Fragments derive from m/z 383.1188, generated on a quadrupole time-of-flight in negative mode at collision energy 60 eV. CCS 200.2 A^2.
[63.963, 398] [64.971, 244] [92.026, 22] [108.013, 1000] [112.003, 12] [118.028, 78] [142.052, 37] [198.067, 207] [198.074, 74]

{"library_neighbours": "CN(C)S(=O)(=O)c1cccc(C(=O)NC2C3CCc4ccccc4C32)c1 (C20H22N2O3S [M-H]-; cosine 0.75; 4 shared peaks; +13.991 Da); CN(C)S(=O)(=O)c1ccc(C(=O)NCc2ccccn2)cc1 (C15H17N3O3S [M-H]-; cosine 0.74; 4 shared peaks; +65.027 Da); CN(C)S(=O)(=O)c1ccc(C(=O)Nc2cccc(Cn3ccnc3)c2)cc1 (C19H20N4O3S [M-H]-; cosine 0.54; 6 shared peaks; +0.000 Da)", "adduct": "[M-H]-", "formula": "C19H20N4O3S", "smiles": "CCNS(=O)(=O)c1cccc(C(=O)Nc2cccc(Cn3ccnc3)c2)c1"}
